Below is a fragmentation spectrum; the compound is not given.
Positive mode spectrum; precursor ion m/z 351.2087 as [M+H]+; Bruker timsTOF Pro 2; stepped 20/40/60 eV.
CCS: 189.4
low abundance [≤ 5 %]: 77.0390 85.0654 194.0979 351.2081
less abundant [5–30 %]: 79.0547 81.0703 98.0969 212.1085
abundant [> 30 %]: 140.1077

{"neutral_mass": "350.2006", "precursor_ion": "C19H28FN2O3+", "fragments": "212.1085 C11H15FNO2+, 140.1077 C8H14NO+, 98.0969 C6H12N+, 81.0703 C6H9+, 79.0547 C6H7+", "formula": "C19H27FN2O3", "rdbe": "7", "groups": "amide, aniline nitrogen, benzene ring, aryl fluoride", "name": "N-[4-({5-fluoro-2-[(oxolan-2-yl)methoxy]phenyl}amino)cyclohexyl]acetamide", "smiles": "CC(=O)NC1CCC(Nc2cc(F)ccc2OCC2CCCO2)CC1"}
